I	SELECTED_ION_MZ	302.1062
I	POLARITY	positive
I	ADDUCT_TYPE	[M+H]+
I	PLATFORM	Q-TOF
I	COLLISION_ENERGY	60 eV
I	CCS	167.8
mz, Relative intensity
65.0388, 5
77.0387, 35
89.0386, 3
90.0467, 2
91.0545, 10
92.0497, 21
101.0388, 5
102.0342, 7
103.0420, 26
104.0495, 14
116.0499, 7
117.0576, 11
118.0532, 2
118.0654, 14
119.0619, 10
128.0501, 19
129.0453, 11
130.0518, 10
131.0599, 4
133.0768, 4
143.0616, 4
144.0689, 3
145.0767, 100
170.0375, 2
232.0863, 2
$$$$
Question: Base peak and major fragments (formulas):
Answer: 145.0767 C9H9N2+, 128.0501 C9H6N+, 103.0420 C7H5N+, 92.0497 C6H6N+, 77.0387 C6H5+
Question: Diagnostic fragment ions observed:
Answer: 91.0545 = benzyl/tropylium; 77.0387 = phenyl
Question: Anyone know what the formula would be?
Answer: C16H16ClN3O
Question: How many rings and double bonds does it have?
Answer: 10
Question: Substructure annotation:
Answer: alcohol, aniline nitrogen, benzene ring, imidazole, aryl chloride
Question: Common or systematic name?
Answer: (4-chloro-3-{[(1-methyl-1H-1,3-benzodiazol-2-yl)methyl]amino}phenyl)methanol
Question: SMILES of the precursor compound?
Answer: Cn1c(CNc2cc(CO)ccc2Cl)nc2ccccc21
